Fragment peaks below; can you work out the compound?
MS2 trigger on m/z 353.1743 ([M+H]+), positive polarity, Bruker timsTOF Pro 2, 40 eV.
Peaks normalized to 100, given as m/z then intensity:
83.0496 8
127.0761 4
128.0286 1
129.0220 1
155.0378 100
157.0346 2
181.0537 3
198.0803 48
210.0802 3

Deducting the [M+H]+ adduct from the precursor gives 353.1743 - 1.0073 = 352.1670 Da.
Mass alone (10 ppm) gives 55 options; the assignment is C17H25ClN4O2, error +1.2 ppm, RDBE 7.
Explaining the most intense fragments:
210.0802 C10H13ClN3+, loss of C7H13NO2
198.0803 C9H13ClN3+, loss of C8H13NO2
181.0537 C9H10ClN2+, loss of C8H16N2O2
155.0378 C7H8ClN2+, loss of C10H18N2O2
127.0761 C7H11O2+, loss of C10H15ClN4
83.0496 C5H7O+, loss of C12H19ClN4O
The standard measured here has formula C17H25ClN4O2 and structure NCC(C(=O)N1CCN(c2ncccc2Cl)CC1)C1CCOCC1.
